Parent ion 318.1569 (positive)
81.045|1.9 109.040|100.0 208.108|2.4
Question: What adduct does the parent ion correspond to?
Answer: [M+H]+
Question: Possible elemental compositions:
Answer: C15H19N5O3 (+2.6 ppm), C14H23NO7 (+6.8 ppm), C12H25F2NO4S (+7.5 ppm), C15H22ClF2N3 (+8.2 ppm); 31 CHNOPSFCl formulas within 10 ppm
Question: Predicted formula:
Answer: C15H19N5O3
Question: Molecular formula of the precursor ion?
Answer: C15H20N5O3+
Question: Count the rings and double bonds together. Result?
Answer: 9
Question: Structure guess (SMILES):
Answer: C1(c2noc(C3C(C)OCCN3C(=O)c3cn(C)cn3)n2)CC1
Question: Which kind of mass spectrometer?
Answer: Bruker timsTOF Pro 2
Question: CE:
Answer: 40 eV
Question: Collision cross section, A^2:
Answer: 176.4
